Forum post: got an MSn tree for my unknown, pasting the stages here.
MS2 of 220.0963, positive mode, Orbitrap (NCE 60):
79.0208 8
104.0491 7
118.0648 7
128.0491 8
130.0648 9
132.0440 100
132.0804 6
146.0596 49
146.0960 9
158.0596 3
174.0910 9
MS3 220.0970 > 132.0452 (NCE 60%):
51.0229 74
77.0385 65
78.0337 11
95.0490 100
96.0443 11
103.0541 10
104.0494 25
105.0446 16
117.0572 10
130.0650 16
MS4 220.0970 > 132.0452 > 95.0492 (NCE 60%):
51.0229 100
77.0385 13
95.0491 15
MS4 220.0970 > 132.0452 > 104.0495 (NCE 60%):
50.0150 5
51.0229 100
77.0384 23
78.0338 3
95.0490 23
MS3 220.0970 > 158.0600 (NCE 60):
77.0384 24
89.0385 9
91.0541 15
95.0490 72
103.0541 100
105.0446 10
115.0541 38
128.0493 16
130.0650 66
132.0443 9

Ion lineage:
C12H14NO3+ -(C4H8O2)-> C8H6NO+ -(CO)-> C7H6N+
C12H14NO3+ -(C2H6O2)-> C10H8NO+
{"adduct": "[M+H]+", "formula": "C12H13NO3", "smiles": "O=C(O)CCC1Cc2ccccc2NC1=O", "name": "3-(2-oxo-1,2,3,4-tetrahydroquinolin-3-yl)propanoic acid"}
